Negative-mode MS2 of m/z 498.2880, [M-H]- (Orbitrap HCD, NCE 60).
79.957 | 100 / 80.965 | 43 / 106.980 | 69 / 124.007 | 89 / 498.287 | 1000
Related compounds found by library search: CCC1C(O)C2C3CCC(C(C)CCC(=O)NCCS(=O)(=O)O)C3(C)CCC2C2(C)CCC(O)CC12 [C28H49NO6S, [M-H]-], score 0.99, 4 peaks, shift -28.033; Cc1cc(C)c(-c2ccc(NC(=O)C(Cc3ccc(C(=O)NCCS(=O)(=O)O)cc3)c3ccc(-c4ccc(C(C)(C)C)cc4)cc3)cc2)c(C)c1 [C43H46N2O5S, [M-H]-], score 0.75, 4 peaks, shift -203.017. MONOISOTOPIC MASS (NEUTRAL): 499.2968. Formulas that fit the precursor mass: C24H43Cl2N7 (-0.8 ppm), C20H46N5O5PS (-0.9 ppm), C22H41N7O4S (+2.4 ppm), C26H45NO6S (-3.0 ppm), C22H42ClN9S (-3.9 ppm); 51 CHNOPSFCl formulas within 5 ppm. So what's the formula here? C26H45NO6S. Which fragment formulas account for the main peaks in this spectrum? 124.007 C2H6NO3S-, 106.980 C2H3O3S-, 80.965 HO3S-, 79.957 O3S-. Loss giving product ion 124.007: C24H38O3. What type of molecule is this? Steroids and steroid derivatives / Bile acids, alcohols and derivatives. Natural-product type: Terpenoids > Steroids > Cholane steroids. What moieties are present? amide, alcohol, sulfonic acid, steroid-type tetracycle. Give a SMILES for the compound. CC(CCC(=O)NCCS(=O)(=O)O)C1CCC2C3C(O)CC4CC(O)CCC4(C)C3CCC12C. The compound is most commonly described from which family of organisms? Hominidae.
